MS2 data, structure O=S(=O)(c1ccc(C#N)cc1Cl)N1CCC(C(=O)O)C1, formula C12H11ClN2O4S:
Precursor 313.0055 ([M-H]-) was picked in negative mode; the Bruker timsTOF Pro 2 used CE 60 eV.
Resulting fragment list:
(77.966, 11.7%) (NO2S-), (88.019, 10.3%), (102.034, 27.2%) (C7H4N-), (115.029, 100.0%), (118.027, 3.6%), (118.030, 15.1%), (135.996, 33.9%) (C7H3ClN-), (151.006, 40.7%), (151.989, 7.6%).
Collision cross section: 163.8
